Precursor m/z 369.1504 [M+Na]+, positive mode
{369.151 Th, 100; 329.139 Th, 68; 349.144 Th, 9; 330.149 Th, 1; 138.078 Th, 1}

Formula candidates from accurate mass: C10H27N4O7P (-1.6 ppm), C18H20F2N4O (+1.9 ppm), C10H19FN10O3 (-4.0 ppm); 57 CHNOPSFCl formulas within 10 ppm. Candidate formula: C18H20F2N4O. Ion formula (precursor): C18H20F2N4NaO+. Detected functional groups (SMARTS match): urea; benzene ring; pyrazole. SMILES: C(F)(F)c1c(NC(=O)NC23CCCC2C3)cnn1-c1ccccc1C. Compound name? rac-3-[(1R,5R)-bicyclo[3.1.0]hexan-1-yl]-1-[5-(difluoromethyl)-1-(2-methylphenyl)-1H-pyrazol-4-yl]urea. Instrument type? Bruker timsTOF Pro 2. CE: stepped 20/40/60 eV. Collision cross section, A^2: 191.8.
